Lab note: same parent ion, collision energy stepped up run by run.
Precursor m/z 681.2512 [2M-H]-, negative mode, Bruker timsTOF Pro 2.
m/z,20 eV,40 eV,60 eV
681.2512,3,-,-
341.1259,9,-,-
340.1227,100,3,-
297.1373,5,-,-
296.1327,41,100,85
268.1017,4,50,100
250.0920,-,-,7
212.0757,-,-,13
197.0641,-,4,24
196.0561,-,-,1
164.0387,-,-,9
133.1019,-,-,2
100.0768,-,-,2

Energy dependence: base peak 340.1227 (C16H22NO5S-) at low CE -> 268.1017 (C13H18NO3S-) at high CE.
Elemental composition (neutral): C16H23NO5S. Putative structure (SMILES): Cc1cc(C)c(S(=O)(=O)N2CCC(O)C2C)c(C)c1CC(=O)O.
